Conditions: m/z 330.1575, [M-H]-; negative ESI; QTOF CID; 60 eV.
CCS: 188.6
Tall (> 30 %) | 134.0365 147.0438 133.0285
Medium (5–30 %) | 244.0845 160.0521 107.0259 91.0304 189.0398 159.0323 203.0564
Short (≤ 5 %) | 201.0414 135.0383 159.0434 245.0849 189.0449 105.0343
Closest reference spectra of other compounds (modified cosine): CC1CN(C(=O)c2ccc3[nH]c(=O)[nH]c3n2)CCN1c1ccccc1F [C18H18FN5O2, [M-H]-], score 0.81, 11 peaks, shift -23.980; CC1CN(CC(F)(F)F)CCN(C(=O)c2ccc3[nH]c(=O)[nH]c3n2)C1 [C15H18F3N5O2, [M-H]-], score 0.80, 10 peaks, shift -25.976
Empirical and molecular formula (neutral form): C16H21N5O3
Which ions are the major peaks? 244.0845 C11H10N5O2-; 189.0398 C8H5N4O2-; 159.0323 C7H3N4O-; 134.0365 C6H4N3O-; 91.0304 C5H3N2-
Which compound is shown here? 5-[4-(2,2-dimethylpropanoyl)piperazine-1-carbonyl]-1H,2H,3H-imidazo[4,5-b]pyridin-2-one
SMILES: CC(C)(C)C(=O)N1CCN(C(=O)c2ccc3[nH]c(=O)[nH]c3n2)CC1
